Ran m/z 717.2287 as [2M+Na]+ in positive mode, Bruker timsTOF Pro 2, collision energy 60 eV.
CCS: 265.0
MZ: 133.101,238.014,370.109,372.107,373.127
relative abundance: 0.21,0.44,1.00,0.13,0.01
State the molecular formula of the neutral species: C18H21NO4S. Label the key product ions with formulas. 370.109 C18H21NNaO4S+, 238.014 C8H9NNaO4S+, 133.101 C10H13+. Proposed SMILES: CCc1ccc(C(C)NS(=O)(=O)c2ccc3c(c2)OCCO3)cc1.
